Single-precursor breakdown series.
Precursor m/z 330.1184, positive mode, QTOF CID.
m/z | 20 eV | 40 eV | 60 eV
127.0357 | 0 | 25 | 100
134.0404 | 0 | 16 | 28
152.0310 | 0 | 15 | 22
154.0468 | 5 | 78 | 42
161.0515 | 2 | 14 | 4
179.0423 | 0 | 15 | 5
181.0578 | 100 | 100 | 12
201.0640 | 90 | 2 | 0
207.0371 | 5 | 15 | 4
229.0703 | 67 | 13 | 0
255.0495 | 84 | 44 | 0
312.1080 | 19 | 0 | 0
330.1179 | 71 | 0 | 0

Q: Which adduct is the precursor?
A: [M+H]+
Q: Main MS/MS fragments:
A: 312.1080 C13H13F3N5O+, 255.0495 C10H6F3N4O+, 229.0703 C9H8F3N4+, 127.0357 C7H5F2+
Q: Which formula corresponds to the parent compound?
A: C13H14F3N5O2
Q: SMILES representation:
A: c1(NC(=O)NCC(C)O)cn(-c2ccccc2C(F)(F)F)nn1
